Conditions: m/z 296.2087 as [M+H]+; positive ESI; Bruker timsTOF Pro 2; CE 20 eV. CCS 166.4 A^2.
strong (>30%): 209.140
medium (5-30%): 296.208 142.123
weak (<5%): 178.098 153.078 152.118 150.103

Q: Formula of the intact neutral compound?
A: C14H25N5O2
Q: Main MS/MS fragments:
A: 209.140 C10H17N4O+; 150.103 C8H12N3+; 142.123 C8H16NO+
Q: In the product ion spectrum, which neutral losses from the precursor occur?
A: C4H9NO (morpholine) to 209.140
Q: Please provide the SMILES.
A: CNC(=O)Cn1cc(NCC(C)(C)N2CCOCC2)cn1
